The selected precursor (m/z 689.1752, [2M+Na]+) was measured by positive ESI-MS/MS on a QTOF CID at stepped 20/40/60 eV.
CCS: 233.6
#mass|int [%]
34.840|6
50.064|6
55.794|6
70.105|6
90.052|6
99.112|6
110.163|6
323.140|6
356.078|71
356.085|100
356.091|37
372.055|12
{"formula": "C19H15N3OS", "precursor_ion": "C38H30N6NaO2S2+", "name": "2-[(4-benzyl-1,3-thiazol-2-yl)methyl]-1,2-dihydrophthalazin-1-one", "smiles": "O=c1c2ccccc2cnn1Cc1nc(Cc2ccccc2)cs1"}
